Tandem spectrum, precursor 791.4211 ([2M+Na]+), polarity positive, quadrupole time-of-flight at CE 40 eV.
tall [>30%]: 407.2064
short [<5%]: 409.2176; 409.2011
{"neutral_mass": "384.2161", "formula": "C21H28N4O3", "fragments": "407.2064 C21H28N4NaO3+"}
